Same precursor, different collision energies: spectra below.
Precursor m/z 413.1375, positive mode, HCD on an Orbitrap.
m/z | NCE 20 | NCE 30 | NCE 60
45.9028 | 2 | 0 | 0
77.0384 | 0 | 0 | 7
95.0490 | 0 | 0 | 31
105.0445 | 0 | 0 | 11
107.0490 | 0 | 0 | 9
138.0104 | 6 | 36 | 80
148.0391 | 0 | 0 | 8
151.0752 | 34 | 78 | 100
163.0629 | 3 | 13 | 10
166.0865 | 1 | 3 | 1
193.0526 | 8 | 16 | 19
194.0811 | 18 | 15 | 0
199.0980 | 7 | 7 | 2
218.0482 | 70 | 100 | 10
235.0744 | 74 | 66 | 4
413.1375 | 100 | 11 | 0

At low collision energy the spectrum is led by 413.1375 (C21H22ClN4O3+); at high energy, 151.0752 (C9H11O2+) takes over.
How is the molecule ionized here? [M+H]+
Key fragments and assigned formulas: 235.0744 C11H12ClN4+, 218.0482 C11H9ClN3+, 194.0811 C10H12NO3+, 193.0526 C10H10ClN2+, 151.0752 C9H11O2+, 95.0490 C6H7O+
Which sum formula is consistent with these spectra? C21H21ClN4O3
Tentative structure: COc1ccc(CC(=O)NN=Cc2c(C)nn(-c3ccccc3)c2Cl)cc1OC
